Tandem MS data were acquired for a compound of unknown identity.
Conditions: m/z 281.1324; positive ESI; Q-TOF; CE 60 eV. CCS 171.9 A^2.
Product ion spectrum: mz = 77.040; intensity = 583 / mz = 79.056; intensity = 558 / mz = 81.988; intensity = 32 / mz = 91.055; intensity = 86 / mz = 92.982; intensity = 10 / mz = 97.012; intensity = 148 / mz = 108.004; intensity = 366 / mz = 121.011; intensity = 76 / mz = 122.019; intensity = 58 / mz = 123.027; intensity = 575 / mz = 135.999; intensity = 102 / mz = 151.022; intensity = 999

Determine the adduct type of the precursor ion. [M+H]+
Neutral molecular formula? C14H20N2O2S
Which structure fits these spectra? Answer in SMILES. CSc1ccc(C(=O)NCCC(=O)NC(C)C)cc1
